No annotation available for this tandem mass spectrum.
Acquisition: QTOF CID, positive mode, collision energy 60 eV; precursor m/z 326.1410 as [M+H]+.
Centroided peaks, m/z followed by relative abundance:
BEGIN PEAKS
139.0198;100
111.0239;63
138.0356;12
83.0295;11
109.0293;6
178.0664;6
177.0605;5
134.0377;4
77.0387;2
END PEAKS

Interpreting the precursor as [M+H]+ gives M = 326.1410 - 1.0073, i.e. 325.1337 Da.
Mass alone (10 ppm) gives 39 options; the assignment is C16H20FNO5, error +3.6 ppm, RDBE 7.
Assigned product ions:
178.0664 C10H9FNO+, loss of C6H12O4
139.0198 C7H4FO2+, loss of C9H17NO3
138.0356 C7H5FNO+, loss of C9H16O4
111.0239 C6H4FO+, loss of C10H17NO4
83.0295 C5H4F+, loss of C11H17NO5
The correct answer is tert-butyl 3-(3-fluoro-4-hydroxybenzamido)oxolane-3-carboxylate, C16H20FNO5, SMILES CC(C)(C)OC(=O)C1(NC(=O)c2ccc(O)c(F)c2)CCOC1.
